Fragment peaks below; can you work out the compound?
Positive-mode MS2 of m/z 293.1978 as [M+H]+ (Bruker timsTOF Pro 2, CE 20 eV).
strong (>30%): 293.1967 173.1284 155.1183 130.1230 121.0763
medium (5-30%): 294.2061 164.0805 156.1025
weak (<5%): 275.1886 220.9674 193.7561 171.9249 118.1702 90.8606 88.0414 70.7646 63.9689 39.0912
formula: C15H24N4O2
name: 3-[(2-hydroxycyclopentyl)methyl]-3-methyl-1-(4,5,6,7-tetrahydro-1H-indazol-7-yl)urea
smiles: CN(CC1CCCC1O)C(=O)NC1CCCc2cn[nH]c21
